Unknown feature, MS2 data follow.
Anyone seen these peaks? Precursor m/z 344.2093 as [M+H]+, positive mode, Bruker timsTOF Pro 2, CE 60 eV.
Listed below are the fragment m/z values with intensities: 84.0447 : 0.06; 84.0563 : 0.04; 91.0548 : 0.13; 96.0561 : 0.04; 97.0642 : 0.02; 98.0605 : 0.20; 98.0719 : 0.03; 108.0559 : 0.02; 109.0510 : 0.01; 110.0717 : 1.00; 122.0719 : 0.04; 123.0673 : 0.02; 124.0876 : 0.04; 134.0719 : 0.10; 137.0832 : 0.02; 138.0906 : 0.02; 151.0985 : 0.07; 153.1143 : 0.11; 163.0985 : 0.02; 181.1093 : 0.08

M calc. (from [M+H]+): 344.2093 - 1.0073 = 343.2020 Da
10 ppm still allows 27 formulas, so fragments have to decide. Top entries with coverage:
C15H26FN5O3 +0.2 ppm, 100%
C16H30N3O3P -1.3 ppm, 100%
C18H25N5O2 +3.5 ppm, 100%
C13H26ClN9 +6.0 ppm, 100%
C17H29NO6 +7.4 ppm, 100%
NOTE: C18H25N5O2 and C13H26ClN9 tie on coverage -> reporting C18H25N5O2 (+3.5 ppm, RDBE 9)
Fragment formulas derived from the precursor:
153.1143 C7H13N4+, loss of C11H13NO2
134.0719 C7H8N3+, loss of C11H18N2O2
110.0717 C5H8N3+, loss of C13H18N2O2
98.0605 C5H8NO+, loss of C13H18N4O
91.0548 C7H7+, loss of C11H19N5O2; benzyl/tropylium
The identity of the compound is CCN(Cc1ccccc1)C(=O)CN1CCOC(c2nc(C)n[nH]2)C1, formula C18H25N5O2.
